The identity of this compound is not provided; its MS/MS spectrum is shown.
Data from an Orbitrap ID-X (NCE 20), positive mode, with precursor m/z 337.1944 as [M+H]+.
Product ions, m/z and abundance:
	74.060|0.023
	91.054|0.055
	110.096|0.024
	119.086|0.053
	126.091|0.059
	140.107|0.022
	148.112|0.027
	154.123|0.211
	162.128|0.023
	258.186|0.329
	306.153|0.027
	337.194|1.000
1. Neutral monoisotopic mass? 336.1871
2. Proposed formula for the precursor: C18H29N2O2S+
3. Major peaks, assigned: 258.186 C17H24NO+; 154.123 C9H16NO+; 126.091 C7H12NO+
4. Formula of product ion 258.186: C17H24NO+
5. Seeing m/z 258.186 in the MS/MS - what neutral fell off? CH5NOS
6. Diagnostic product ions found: 91.054 = benzyl/tropylium
7. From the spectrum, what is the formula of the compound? C18H28N2O2S
8. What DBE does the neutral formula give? 6
9. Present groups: tertiary amine, benzene ring, morpholine
10. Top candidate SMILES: CN=S1(=O)CCC2(CC1)CN(CC(C)c1ccccc1)CCO2
